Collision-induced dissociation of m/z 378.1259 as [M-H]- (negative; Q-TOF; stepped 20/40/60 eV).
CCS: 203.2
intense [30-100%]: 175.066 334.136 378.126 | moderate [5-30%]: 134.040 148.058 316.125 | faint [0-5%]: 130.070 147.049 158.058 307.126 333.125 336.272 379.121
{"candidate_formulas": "C21H18FN3O3 (-0.1 ppm), C10H27Cl2N7O2S (+2.0 ppm), C16H21N5O4S (+4.6 ppm), C12H21F4N3O6 (-9.2 ppm); 114 CHNOPSFCl formulas within 10 ppm", "formula": "C21H18FN3O3", "precursor_ion": "C21H17FN3O3-", "fragments": "334.136 C20H17FN3O-; 316.125 C20H15FN3-", "name": "2-[1-(4-fluoro-2-methylphenyl)-1H-pyrazole-3-carbonyl]-1,2,3,4-tetrahydroisoquinoline-3-carboxylic acid", "smiles": "Cc1cc(F)ccc1-n1ccc(C(=O)N2Cc3ccccc3CC2C(=O)O)n1"}
